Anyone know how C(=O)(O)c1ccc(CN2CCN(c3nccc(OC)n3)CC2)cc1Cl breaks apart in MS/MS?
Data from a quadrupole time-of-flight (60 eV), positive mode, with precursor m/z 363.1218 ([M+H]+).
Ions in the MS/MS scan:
141.011,100 <C7H6ClO+>; 152.082,46 <C7H10N3O+>; 109.040,38 <C5H5N2O+>; 126.067,31 <C5H8N3O+>; 169.006,25 <C8H6ClO2+>; 83.061,16 <C4H7N2+>; 95.061,15 <C5H7N2+>; 138.067,12 <C6H8N3O+>; 96.045,11; 77.039,11 <C6H5+>; 137.059,10; 124.088,9 <C6H10N3+>; 150.066,9 <C7H8N3O+>; 136.051,8 <C6H6N3O+>; 178.098,7 <C9H12N3O+>; 93.045,7 <C5H5N2+>
CCS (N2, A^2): 191.6
